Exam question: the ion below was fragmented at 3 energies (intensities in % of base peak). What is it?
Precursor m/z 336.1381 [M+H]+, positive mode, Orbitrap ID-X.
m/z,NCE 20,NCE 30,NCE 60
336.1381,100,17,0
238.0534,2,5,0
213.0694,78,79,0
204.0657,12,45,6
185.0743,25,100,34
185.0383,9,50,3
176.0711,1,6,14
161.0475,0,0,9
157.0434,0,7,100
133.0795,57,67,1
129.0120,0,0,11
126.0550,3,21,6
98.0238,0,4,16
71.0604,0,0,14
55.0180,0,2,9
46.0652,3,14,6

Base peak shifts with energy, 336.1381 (C16H22N3O3S+) first, then 157.0434 (C6H9N2OS+) at the top of the ramp.
Q: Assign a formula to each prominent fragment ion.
213.0694 C9H13N2O2S+; 204.0657 C11H10NO3+; 185.0743 C8H13N2OS+; 176.0711 C10H10NO2+; 157.0434 C6H9N2OS+; 133.0795 C5H13N2S+; 129.0120 C4H5N2OS+; 126.0550 C6H8NO2+
Best-fit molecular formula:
C16H21N3O3S
Predicted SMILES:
CCN=C1SC(C(=O)Nc2ccccc2OC)CC(=O)N1CC
Title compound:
3-ethyl-2-(ethylimino)-N-(2-methoxyphenyl)-4-oxo-1,3-thiazinane-6-carboxamide
